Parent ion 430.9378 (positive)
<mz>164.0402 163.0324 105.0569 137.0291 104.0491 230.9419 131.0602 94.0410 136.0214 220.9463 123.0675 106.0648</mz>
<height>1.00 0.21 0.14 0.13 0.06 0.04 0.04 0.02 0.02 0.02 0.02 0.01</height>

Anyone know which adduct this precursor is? [M+H]+. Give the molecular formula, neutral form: C14H11IN2O2S2. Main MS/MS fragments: 164.0402 C8H8N2S+; 163.0324 C8H7N2S+. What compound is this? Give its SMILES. Cc1cccc2sc(NS(=O)(=O)c3ccc(I)cc3)nc12. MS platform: Orbitrap ID-X. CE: NCE 60.
